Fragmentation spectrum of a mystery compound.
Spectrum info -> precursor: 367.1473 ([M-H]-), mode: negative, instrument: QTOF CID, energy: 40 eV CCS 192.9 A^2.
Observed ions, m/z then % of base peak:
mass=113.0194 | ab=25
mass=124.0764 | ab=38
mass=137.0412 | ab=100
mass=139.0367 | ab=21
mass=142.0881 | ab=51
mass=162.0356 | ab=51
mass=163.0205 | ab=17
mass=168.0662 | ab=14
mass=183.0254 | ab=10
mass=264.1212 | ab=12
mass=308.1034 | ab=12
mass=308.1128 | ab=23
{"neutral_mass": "368.1548", "precursor_ion": "C18H21F2N2O4-", "fragments": "308.1128 C16H16F2NO3-; 162.0356 C9H5FNO-; 142.0881 C7H12NO2-; 139.0367 C8H5F2-; 124.0764 C7H10NO-", "formula": "C18H22F2N2O4", "rdbe": "8", "groups": "carboxylic acid; amide; benzene ring; aryl fluoride", "smiles": "CC(=O)NC(CC(=O)NC1CCC(C(=O)O)CC1)c1ccc(F)cc1F"}
